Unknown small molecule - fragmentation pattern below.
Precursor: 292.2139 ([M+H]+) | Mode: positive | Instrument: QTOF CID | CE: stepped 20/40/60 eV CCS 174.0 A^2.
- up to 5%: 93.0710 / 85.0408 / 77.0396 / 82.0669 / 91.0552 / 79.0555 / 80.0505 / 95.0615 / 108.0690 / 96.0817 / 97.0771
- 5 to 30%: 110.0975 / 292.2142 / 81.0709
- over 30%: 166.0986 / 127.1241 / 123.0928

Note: [M+H]+ assumed; M = 292.2139 - 1.0073 = 291.2066 Da.
Only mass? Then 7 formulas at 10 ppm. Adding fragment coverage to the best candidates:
C12H26FN5O2 -1.5 ppm, 37%
C15H25N5O +2.4 ppm, 65%
C13H30N3O2P -3.2 ppm, 39%
C14H30ClN3O -3.8 ppm, 25%
C12H29N5OS -9.1 ppm, 37%
Result: C15H25N5O explains the most MS/MS signal at +2.4 ppm, RDBE 6.
Fragment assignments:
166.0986 C8H12N3O+, loss of C7H14N2
127.1241 C7H15N2+, loss of C8H11N3O
123.0928 C7H11N2+, loss of C8H15N3O
110.0975 C7H12N+, loss of C8H14N4O
93.0710 C7H9+, loss of C8H17N5O
85.0408 C3H5N2O+, loss of C12H21N3
82.0669 C5H8N+, loss of C10H18N4O
81.0709 C6H9+, loss of C9H17N5O
77.0396 C6H5+, loss of C9H21N5O
Structural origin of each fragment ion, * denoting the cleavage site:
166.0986 *C(=O)NCCc1cc(C)n(C)n1
127.1241 *N1CC(N)C2(CCC2)C1
123.0928 *CCc1cc(C)n(C)n1
82.0669 *C(N)C1(*)CCC1
Identified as 8-amino-N-[2-(1,5-dimethyl-1H-pyrazol-3-yl)ethyl]-6-azaspiro[3.4]octane-6-carboxamide (C15H25N5O); SMILES: N(CCc1cc(C)n(C)n1)C(=O)N1CC(N)C2(CCC2)C1
